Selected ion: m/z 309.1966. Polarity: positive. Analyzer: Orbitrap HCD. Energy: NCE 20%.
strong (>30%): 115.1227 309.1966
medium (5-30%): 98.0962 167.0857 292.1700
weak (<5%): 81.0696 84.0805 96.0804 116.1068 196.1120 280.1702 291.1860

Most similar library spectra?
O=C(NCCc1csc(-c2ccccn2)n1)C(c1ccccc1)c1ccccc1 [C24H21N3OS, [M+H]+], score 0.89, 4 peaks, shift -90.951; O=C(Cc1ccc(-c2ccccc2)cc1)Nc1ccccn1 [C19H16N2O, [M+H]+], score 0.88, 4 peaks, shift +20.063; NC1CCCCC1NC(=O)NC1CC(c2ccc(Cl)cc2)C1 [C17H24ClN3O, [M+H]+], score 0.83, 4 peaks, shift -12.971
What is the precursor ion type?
[M+H]+
Formulas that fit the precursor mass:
C12H26ClFN6 (+0.6 ppm), C20H24N2O (+1.5 ppm), C17H25FN2O2 (-2.2 ppm); 8 CHNOPSFCl formulas within 5 ppm
What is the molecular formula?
C20H24N2O
Report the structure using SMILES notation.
c1cccc(-c2ccc(CC(=O)N3CC(CN)CC3C)cc2)c1
